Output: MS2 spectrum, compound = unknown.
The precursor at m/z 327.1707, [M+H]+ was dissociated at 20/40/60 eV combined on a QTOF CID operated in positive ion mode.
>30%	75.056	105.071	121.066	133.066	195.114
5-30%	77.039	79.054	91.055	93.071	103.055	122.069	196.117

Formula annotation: C19H22N2O3. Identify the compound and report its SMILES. Cc1ccc2c(c1)C(NC(=O)N(C)C(C)c1cccc(O)c1)CO2.
